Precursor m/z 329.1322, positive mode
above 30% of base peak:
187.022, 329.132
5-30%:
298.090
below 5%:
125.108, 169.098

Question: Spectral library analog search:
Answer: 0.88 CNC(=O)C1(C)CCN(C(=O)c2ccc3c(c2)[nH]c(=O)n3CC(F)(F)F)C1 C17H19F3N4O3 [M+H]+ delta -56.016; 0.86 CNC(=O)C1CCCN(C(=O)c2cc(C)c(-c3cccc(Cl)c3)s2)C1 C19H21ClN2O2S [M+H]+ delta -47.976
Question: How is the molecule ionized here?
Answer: [M+H]+
Question: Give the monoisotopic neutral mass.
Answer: 328.1245
Question: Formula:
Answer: C18H20N2O2S
Question: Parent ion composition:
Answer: C18H21N2O2S+
Question: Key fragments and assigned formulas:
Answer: 298.090 C17H16NO2S+, 187.022 C11H7OS+, 125.108 C7H13N2+
Question: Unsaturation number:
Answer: 10
Question: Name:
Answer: N-methyl-1-(4-phenylthiophene-3-carbonyl)piperidine-3-carboxamide
Question: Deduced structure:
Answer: CNC(=O)C1CCCN(C(=O)c2cscc2-c2ccccc2)C1
Question: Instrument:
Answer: Bruker timsTOF Pro 2
Question: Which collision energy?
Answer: 20 eV
Question: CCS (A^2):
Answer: 173.9
